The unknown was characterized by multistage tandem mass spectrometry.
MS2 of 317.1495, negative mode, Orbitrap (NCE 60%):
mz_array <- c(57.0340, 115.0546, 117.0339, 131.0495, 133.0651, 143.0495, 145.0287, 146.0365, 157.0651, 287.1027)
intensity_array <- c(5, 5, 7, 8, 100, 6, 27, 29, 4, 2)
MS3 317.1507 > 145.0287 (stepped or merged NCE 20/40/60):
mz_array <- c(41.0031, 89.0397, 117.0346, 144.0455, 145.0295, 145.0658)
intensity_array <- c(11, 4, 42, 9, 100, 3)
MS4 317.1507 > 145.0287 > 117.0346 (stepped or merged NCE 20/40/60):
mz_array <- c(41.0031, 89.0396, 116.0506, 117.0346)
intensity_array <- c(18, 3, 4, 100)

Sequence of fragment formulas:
C17H21N2O4- -(C8H16N2O2)-> C9H5O2- -(CO)-> C8H5O-
Q: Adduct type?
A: [M-H]-
Q: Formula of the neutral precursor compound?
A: C17H22N2O4
Q: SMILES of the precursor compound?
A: c1(OC)ccccc1C1C(C(C)=O)=C(O)C(=O)N1CCN(C)C
